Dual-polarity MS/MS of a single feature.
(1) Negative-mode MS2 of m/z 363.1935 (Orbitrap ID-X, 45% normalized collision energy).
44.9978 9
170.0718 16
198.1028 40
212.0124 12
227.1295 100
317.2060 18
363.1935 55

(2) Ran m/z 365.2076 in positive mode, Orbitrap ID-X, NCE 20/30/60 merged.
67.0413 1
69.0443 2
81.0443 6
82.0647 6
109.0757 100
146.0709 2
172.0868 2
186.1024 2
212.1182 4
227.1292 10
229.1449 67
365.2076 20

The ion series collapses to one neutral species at 364.2008 from 363.1935 as [M-H]-, 364.2003 from 365.2076 as [M+H]+.
Elemental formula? C20H24N6O
Identify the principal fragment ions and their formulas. from the [M+H]+ precursor, 229.1449 C13H17N4+, 227.1292 C13H15N4+, 212.1182 C13H14N3+, 109.0757 C6H9N2+, 82.0647 C5H8N+
Q: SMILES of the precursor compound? CC(C)(C(=O)N1CCC(c2nc(-c3ccccc3)n[nH]2)CC1)c1cnc[nH]1
